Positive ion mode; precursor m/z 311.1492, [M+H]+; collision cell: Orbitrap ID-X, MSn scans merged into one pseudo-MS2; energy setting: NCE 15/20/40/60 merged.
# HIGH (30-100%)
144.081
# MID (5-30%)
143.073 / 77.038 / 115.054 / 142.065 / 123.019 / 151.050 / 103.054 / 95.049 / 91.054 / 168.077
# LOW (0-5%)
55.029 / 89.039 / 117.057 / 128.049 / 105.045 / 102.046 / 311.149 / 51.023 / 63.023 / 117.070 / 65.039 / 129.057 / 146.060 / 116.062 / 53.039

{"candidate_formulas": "C14H22ClF3N2 (-1.4 ppm), C10H15FN10O (+1.6 ppm), C13H23FO7 (-2.8 ppm), C17H18N4O2 (-3.4 ppm); 17 CHNOPSFCl formulas within 5 ppm", "formula": "C17H18N4O2", "diagnostic_ions": "91.054 = benzyl/tropylium; 77.038 = phenyl", "smiles": "n1cc(C(=O)NCc2ccc3[nH]c(C)cc3c2)c2n1CCCO2"}
